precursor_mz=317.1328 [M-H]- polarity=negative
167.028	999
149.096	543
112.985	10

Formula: C17H22N2O2S
Groups: thioether, benzene ring, pyrimidine
Smiles: Cc1cc(=O)nc(SCCOc2ccc(C(C)(C)C)cc2)[nH]1
Instrument: Orbitrap ID-X
Collision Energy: NCE 20%
